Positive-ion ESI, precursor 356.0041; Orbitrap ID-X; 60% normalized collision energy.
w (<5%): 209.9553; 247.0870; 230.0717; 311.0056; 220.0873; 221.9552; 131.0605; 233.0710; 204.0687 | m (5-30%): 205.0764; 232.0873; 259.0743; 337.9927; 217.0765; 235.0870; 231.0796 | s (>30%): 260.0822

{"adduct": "[M+H]+", "formula": "C16H10BrN3O2", "groups": "phenol, benzene ring, indole, aryl bromide", "smiles": "O=Nc1c(-c2c(O)[nH]c3cc(Br)ccc23)[nH]c2ccccc12"}
